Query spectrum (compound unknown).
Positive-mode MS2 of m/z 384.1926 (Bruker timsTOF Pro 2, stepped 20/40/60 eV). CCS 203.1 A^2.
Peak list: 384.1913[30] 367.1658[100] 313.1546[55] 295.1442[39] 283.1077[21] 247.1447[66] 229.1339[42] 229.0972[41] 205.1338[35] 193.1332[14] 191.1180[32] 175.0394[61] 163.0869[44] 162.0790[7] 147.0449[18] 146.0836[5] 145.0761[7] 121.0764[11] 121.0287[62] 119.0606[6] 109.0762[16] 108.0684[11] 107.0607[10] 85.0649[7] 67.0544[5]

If [M+H]+ is correct, the neutral compound is 384.1926 - 1.0073 = 383.1853 Da.
Formula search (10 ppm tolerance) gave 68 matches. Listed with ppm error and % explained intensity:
C14H25N9O2S +0.3 ppm, 100%
C21H25N3O4 +2.1 ppm, 100%
C15H26N7O3P +4.8 ppm, 100%
Equal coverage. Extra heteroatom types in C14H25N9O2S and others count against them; C21H25N3O4 stands (+2.1 ppm, RDBE 11).
My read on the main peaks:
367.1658 C21H23N2O4+, loss of ammonia (H3N)
313.1546 C18H21N2O3+, loss of C3H5NO
247.1447 C14H19N2O2+, loss of C7H7NO2
175.0394 C10H7O3+, loss of C11H19N3O
121.0287 C7H5O2+, loss of C14H21N3O2
Parts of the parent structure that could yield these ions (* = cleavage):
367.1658 *C(=O)c1ccccc1OCCC(=O)Nc1ccc(NC2CCOCC2)cc1
247.1447 *CCC(=O)Nc1ccc(NC2CCOCC2)cc1
175.0394 *C(=O)CCOc1ccccc1C(*)=O
121.0287 *Oc1ccccc1C(*)=O
All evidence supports C21H25N3O4 with the connectivity NC(=O)c1ccccc1OCCC(=O)Nc1ccc(NC2CCOCC2)cc1.
